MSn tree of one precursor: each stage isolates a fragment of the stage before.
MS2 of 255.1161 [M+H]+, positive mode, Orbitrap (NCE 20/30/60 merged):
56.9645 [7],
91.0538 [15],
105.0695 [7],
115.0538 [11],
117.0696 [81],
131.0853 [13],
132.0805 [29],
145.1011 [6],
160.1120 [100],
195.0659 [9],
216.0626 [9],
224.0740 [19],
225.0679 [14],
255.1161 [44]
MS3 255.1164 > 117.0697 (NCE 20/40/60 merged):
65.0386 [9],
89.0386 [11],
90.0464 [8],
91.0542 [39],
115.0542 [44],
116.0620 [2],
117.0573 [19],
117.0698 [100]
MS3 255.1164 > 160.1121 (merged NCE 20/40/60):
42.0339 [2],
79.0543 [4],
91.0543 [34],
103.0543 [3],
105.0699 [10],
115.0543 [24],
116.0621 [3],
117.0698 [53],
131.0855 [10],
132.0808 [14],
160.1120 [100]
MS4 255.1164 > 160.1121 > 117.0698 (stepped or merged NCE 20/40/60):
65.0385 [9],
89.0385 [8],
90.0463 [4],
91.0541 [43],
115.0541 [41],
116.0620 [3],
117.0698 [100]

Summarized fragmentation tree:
C12H19N2O2S+ -(C3H10N2O2S)-> C9H9+
C12H19N2O2S+ -(CH5NO2S)-> C11H14N+ -(C2H5N)-> C9H9+
Q: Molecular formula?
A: C12H18N2O2S
Q: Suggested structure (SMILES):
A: CNS(=O)(=O)N1CCCc2ccccc2CC1
